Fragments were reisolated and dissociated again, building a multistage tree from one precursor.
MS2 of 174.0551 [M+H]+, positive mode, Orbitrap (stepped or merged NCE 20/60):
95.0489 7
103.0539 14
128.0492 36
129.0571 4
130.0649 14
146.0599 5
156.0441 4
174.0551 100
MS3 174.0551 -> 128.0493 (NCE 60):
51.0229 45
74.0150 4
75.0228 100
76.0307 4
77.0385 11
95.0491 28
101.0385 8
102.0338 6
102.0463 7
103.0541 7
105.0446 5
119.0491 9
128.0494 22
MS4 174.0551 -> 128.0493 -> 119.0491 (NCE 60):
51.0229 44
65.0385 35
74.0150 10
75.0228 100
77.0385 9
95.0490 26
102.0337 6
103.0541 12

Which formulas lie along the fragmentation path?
C10H8NO2+ -(CH2O2)-> C9H6N+
Identify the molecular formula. C10H7NO2. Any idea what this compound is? Isoquinoline-8-carboxylic acid. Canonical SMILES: O=C(O)c1cccc2ccncc12.
